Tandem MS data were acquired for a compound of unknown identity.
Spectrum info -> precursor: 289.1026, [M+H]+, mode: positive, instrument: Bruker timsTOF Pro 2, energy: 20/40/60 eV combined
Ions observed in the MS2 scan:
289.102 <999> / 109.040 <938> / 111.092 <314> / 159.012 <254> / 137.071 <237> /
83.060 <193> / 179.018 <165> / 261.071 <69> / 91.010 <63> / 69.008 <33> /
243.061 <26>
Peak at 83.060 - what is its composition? C4H7N2+. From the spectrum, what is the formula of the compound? C10H11F3N6O. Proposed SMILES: CCn1nc(C)cc1C(=O)Nc1nnc(C(F)(F)F)[nH]1.
